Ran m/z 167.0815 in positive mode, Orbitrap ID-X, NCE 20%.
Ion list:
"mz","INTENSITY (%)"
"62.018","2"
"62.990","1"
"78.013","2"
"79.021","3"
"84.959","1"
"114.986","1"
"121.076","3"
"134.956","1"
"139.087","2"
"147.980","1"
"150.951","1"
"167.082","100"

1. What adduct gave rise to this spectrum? [M+H]+
2. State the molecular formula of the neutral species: C8H10N2O2
3. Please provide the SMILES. n12cncc1CC(C(=O)O)CC2
